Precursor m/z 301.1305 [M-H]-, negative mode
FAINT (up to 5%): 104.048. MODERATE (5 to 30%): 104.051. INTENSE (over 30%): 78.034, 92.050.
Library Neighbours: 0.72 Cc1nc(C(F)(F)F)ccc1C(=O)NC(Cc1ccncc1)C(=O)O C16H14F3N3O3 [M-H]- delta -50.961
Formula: C15H18N4O3
Fragments: 104.051 C7H6N-; 92.050 C6H6N-; 78.034 C5H4N-
Groups: carboxylic acid, amide, pyridine, pyrazole
Smiles: CC(C)n1cc(C(=O)NC(Cc2ccncc2)C(=O)O)cn1
Name: 2-{[1-(propan-2-yl)-1H-pyrazol-4-yl]formamido}-3-(pyridin-4-yl)propanoic acid
Instrument: Bruker timsTOF Pro 2
Collision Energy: 60 eV
Ccs: 178.2
